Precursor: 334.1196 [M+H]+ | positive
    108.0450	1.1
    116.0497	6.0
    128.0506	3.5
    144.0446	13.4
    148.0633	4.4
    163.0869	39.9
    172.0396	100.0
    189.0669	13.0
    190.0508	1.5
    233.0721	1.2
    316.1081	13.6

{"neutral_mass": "333.1113", "candidate_formulas": "C19H15N3O3 (+2.9 ppm), C11H20ClN7OS (-4.6 ppm), C9H21FN3O7P (+6.6 ppm), C12H20FN5OS2 (+9.0 ppm); 70 CHNOPSFCl formulas within 10 ppm", "formula": "C19H15N3O3", "fragments": "316.1081 C19H14N3O2+; 172.0396 C10H6NO2+; 163.0869 C9H11N2O+", "smiles": "c1ccc2[nH]cc(C(=O)Nc3ccc4oc(CC)nc4c3)c(=O)c2c1", "instrument": "Bruker timsTOF Pro 2", "collision_energy": "40 eV", "ccs": "183.4"}
